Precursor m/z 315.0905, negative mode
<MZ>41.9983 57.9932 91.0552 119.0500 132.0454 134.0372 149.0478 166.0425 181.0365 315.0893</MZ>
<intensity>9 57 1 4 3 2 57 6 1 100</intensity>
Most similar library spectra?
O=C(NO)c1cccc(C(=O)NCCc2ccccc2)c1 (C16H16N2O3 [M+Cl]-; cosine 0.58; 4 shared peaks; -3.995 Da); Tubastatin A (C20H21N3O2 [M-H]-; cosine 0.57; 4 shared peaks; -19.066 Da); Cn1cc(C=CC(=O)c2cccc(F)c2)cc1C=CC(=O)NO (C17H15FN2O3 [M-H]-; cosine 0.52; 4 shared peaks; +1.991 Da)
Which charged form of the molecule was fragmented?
[M-H]-
Calc. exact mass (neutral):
316.0979
Possible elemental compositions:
C17H17ClN2O2 (-0.2 ppm), C7H15ClF2N8O2 (+1.0 ppm), C12H18Cl2N6 (+2.5 ppm); 26 CHNOPSFCl formulas within 5 ppm
Suggest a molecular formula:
C17H17ClN2O2
What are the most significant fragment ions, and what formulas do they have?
166.0425 C9H9ClN-, 119.0500 C8H7O-, 57.9932 CNO2-, 41.9983 CNO-
IHD?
10
Putative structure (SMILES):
c1c(Cl)ccc2c1CCCN2Cc1ccc(C(=O)NO)cc1
Instrument:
Orbitrap ID-X, MSn scans merged into one pseudo-MS2
Which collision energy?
stepped or merged NCE 20/30/40/45/60
